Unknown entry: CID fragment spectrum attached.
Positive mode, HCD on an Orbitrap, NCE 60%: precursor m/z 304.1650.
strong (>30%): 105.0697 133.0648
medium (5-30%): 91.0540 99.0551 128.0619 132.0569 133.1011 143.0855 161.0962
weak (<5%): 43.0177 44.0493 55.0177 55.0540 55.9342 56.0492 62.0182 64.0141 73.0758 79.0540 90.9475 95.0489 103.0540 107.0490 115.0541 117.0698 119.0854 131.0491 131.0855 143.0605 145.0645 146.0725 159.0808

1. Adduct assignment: [M+H]+
2. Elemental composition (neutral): C16H21N3O3
3. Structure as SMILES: CCc1cccc2c1OCCC2NC(=O)N1CCNC(=O)C1
